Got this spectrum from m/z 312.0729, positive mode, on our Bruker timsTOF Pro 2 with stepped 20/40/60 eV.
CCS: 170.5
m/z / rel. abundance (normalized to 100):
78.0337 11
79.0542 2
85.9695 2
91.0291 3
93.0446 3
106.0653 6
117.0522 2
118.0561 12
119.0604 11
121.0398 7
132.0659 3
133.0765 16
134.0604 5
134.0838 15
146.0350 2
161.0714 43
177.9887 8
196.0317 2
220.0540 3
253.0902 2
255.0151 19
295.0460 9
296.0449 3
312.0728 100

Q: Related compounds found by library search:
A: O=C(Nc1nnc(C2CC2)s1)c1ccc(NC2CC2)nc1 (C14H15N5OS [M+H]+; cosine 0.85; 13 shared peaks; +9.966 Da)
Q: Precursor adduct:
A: [M+H]+
Q: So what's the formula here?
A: C12H11F2N5OS
Q: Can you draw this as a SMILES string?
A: O=C(Nc1nnc(C(F)F)s1)c1ccc(NC2CC2)nc1
